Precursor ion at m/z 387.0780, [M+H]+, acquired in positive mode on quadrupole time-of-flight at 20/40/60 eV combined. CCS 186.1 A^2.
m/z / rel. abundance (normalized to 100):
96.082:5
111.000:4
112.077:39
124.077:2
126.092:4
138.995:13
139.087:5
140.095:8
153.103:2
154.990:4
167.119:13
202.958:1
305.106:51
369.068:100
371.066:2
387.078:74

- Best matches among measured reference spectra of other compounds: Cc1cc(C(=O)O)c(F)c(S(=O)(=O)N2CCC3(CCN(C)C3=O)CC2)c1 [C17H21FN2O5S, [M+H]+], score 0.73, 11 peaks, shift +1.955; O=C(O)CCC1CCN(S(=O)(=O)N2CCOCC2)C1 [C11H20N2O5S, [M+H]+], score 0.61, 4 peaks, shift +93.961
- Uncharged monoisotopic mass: 386.0703
- Which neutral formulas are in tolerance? C16H19ClN2O5S (+1.0 ppm), C19H15ClF4O2 (+2.7 ppm), C9H17Cl2FN10S (-3.2 ppm); 202 CHNOPSFCl formulas within 10 ppm
- What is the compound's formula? C16H19ClN2O5S
- What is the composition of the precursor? C16H20ClN2O5S+
- Top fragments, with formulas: 369.068 C16H18ClN2O4S+; 167.119 C9H15N2O+; 112.077 C6H10NO+
- List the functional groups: carboxylic acid, lactam, sulfonamide, benzene ring, piperidine, aryl chloride
- Library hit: 2-chloro-4-({2-methyl-1-oxo-2,8-diazaspiro[4.5]decan-8-yl}sulfonyl)benzoic acid
- Tentative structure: CN1CCC2(CCN(S(=O)(=O)c3ccc(C(=O)O)c(Cl)c3)CC2)C1=O
